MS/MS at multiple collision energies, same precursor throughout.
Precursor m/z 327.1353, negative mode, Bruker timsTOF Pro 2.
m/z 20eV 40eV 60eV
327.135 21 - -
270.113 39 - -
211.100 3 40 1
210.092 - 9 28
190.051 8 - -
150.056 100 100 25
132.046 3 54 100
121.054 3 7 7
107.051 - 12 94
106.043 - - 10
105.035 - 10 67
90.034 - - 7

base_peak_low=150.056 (C8H8NO2-); base_peak_high=132.046 (C8H6NO-)
adduct	[M-H]-
fragments	270.113 C16H16NO3-; 150.056 C8H8NO2-; 132.046 C8H6NO-; 107.051 C7H7O-; 106.043 C7H6O-; 105.035 C7H5O-
formula	C18H20N2O4
smiles	COc1ccc(C)cc1NC(=O)COc1cc(C)ccc1C(N)=O
